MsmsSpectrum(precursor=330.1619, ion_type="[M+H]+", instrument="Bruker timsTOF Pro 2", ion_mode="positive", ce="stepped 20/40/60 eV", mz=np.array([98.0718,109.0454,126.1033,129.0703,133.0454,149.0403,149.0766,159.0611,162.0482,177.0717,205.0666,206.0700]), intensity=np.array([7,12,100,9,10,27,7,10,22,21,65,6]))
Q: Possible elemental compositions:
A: C19H24NO2P (+0.5 ppm), C18H20FN3O2 (+2.0 ppm), C14H26ClF2NO3 (-7.0 ppm), C13H29ClNO4P (+7.1 ppm); 40 CHNOPSFCl formulas within 10 ppm
Q: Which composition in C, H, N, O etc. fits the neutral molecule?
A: C18H20FN3O2
Q: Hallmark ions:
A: 109.0454 = fluorobenzyl
Q: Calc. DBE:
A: 10
Q: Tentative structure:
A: c1cc(F)cc2c1OCCC21CC1C(=O)Nc1n[nH]c(CC)c1C
